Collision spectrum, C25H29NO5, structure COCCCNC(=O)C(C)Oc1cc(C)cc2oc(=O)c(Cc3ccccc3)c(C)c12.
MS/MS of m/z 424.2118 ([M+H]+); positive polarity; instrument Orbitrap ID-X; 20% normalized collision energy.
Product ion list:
{"mass": [58.0647,90.0908,91.0537,112.0751,113.0829,116.1064,144.1013,145.1091,281.1169,307.1326,392.1853,424.2116], "rel_int": [6,6,16,17,54,16,11,6,9,6,100,56], "label": ["C3H8N+","C4H12NO+","C7H7+","C6H10NO+","C6H11NO+","C6H14NO+","C7H14NO2+","C7H15NO2+","C18H17O3+","C20H19O3+","C24H26NO4+","C25H30NO5+"]}
